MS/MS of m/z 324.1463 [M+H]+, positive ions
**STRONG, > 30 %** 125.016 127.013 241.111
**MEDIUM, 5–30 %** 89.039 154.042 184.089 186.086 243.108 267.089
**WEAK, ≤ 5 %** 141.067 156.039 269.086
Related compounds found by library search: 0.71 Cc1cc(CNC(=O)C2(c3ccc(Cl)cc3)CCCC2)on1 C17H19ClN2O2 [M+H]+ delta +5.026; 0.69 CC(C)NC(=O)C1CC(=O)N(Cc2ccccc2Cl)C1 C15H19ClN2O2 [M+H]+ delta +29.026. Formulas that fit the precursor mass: C14H18FN5O3 (-1.1 ppm), C16H22ClN3O2 (-3.2 ppm), C11H19F2N5O4 (-4.6 ppm), C13H23ClFN3O3 (-6.7 ppm), C10H22N5O5P (+9.8 ppm); 35 CHNOPSFCl formulas within 10 ppm. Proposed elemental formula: C16H22ClN3O2. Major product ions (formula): 267.089 C13H16ClN2O2+; 241.111 C12H18ClN2O+; 184.089 C10H15ClN+; 154.042 C8H9ClN+; 141.067 C6H9N2O2+; 125.016 C7H6Cl+; 89.039 C7H5+. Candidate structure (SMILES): CC(C)N(Cc1cccc(Cl)c1)C(=O)CNC(=O)NC1CC1. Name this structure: N-[(3-chlorophenyl)methyl]-2-[(cyclopropylcarbamoyl)amino]-N-(propan-2-yl)acetamide. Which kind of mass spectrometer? Bruker timsTOF Pro 2. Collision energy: 20/40/60 eV combined. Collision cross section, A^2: 174.8.
